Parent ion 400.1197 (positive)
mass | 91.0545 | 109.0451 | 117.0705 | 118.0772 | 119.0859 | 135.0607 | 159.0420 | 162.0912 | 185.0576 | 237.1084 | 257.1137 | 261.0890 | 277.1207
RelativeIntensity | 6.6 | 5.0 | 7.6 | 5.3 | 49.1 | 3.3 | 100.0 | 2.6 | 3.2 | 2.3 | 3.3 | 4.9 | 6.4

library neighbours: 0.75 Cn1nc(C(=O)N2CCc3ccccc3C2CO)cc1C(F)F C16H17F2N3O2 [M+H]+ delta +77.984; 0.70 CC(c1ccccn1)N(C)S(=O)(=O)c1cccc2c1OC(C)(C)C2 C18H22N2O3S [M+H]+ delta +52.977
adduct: [M+H]+
neutral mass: 399.1116
candidate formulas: C12H20F3N7OS2 (+0.3 ppm), C19H20F3NO3S (+2.1 ppm), C12H21F4NO9 (-7.1 ppm), C12H26N5O4PS2 (-9.9 ppm); 158 CHNOPSFCl formulas within 10 ppm
formula: C19H20F3NO3S
fragments: 159.0420 C8H6F3+; 119.0859 C9H11+; 91.0545 C7H7+
diagnostic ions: 91.0545 = benzyl/tropylium
rdbe: 9
smiles: Cc1ccccc1CCNC(=O)CS(=O)(=O)Cc1ccc(C(F)(F)F)cc1
instrument: Bruker timsTOF Pro 2
collision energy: 40 eV
ccs: 193.4
